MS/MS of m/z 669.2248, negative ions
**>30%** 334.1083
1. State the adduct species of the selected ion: [2M-H]-
2. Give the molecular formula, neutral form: C15H18ClN5O2
3. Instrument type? Bruker timsTOF Pro 2
4. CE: 20 eV
5. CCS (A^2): 239.9
